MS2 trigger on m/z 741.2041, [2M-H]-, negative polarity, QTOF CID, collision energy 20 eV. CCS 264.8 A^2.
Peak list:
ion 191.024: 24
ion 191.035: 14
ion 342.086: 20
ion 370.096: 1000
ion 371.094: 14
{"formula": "C17H17N5O3S", "smiles": "CC1(Cn2cc(C(=O)Nc3nc(-c4cccc(O)c4)cs3)nn2)COC1"}
